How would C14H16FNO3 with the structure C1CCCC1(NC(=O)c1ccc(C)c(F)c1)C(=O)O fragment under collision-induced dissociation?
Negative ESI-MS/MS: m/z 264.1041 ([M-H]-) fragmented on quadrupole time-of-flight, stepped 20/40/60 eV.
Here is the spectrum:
LARGE [30-100%]: 109.0454 [C7H6F-] 220.1139 [C13H15FNO-] 264.1042 [C14H15FNO3-]
MEDIUM [5-30%]: 89.0391 [C7H5-]
